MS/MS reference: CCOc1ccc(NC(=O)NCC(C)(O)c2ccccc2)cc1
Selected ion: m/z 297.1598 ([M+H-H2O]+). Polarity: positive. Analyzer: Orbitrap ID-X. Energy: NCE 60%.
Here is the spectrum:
117.0694  100 C9H9+, 134.0960  54 C9H12N+, 115.0538  37 C9H7+, 56.0492  15 C3H6N+, 91.0538  11 C7H7+, 108.0439  8 C6H6NO+, 119.0725  5 C8H9N+
